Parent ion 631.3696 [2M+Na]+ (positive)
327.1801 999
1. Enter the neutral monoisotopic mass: 304.1899
2. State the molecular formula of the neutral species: C16H24N4O2
3. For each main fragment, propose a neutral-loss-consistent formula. 327.1801 C16H24N4NaO2+
4. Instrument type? Bruker timsTOF Pro 2
5. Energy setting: 20/40/60 eV combined
6. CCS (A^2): 263.3
